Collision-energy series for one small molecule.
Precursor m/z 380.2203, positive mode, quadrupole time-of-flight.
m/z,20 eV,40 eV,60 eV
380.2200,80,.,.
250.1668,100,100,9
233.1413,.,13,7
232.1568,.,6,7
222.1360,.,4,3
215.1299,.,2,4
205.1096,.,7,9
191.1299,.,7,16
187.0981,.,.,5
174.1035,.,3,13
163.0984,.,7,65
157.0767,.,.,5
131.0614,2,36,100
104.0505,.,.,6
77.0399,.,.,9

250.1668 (C12H20N5O+) rules the low-energy spectrum, and 131.0614 (C8H7N2+) rules the high-energy one.
1. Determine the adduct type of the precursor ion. [M+H]+
2. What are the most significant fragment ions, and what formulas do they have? 250.1668 C12H20N5O+; 233.1413 C12H17N4O+; 191.1299 C10H15N4+; 174.1035 C10H12N3+; 163.0984 C8H11N4+; 131.0614 C8H7N2+
3. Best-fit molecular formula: C20H25N7O
4. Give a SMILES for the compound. CNC(=O)c1nc(C)c(C)c(N2CCC(NCc3cccc4cn[nH]c34)C2)n1
